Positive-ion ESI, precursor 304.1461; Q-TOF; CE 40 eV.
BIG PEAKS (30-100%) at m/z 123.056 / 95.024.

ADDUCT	[M+H]+
FORMULA	C16H18FN3O2
RDBE	9
GROUPS	amide; benzene ring; pyrazole; aryl fluoride
SMILES	CCn1cc(C(=O)Nc2ccc(F)cc2OCC2CC2)cn1
